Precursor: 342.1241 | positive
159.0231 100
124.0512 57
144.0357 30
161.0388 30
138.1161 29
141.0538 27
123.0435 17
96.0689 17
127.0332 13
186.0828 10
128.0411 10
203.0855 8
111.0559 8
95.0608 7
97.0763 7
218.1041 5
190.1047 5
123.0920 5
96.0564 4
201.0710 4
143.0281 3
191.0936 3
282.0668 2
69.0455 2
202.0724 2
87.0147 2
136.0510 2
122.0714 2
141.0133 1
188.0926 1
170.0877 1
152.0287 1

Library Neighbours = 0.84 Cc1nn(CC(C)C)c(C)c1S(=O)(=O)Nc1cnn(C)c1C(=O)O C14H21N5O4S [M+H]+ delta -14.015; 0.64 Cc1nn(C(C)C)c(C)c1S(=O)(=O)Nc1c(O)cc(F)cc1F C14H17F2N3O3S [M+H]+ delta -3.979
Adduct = [M+H]+
Formula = C13H19N5O4S
Smiles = Cc1nn(C(C)C)c(C)c1S(=O)(=O)Nc1cnn(C)c1C(=O)O
Instrument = Bruker timsTOF Pro 2
Collision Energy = 40 eV
Ccs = 173.7
